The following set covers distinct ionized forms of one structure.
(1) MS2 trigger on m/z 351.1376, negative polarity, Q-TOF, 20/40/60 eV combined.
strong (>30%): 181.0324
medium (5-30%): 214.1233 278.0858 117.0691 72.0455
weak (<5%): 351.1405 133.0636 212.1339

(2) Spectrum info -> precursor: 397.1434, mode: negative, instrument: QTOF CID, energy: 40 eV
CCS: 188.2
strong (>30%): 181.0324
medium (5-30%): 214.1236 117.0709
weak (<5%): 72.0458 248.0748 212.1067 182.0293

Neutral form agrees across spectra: 352.1449 from 351.1376 as [M-H]-; 352.1452 from 397.1434 as [M+HCOO]-.
1. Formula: C17H24N2O4S
2. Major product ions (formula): from the [M+HCOO]- precursor, 181.0324 C9H9O2S-, 117.0709 C9H9-
3. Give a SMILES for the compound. OC1(CC(=O)NC)CCCN(S(=O)(=O)c2ccc(C3CC3)cc2)C1
4. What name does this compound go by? 2-[1-(4-cyclopropylbenzenesulfonyl)-3-hydroxypiperidin-3-yl]-N-methylacetamide
